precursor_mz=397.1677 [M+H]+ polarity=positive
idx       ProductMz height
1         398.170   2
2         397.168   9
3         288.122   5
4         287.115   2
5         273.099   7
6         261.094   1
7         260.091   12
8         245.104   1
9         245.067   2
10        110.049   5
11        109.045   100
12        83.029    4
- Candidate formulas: C16H24F4N4OS (-0.7 ppm), C21H21FN4O3 (+1.7 ppm), C17H27ClF2N2O4 (-5.9 ppm), C12H25ClN8O5 (-8.1 ppm), C11H25ClN10O2S (+8.3 ppm); 122 CHNOPSFCl formulas within 10 ppm
- Formula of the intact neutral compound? C21H21FN4O3
- Can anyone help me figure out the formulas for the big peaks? 273.099 C13H13N4O3+; 260.091 C12H12N4O3+; 109.045 C7H6F+
- Are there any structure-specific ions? 109.045 = fluorobenzyl
- Report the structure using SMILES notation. CCCc1nc2c3cc(OC)c(OC)cc3n(Cc3ccccc3F)c(=O)n2n1
- Instrument: Bruker timsTOF Pro 2
- Energy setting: 40 eV
- Collision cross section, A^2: 195.5
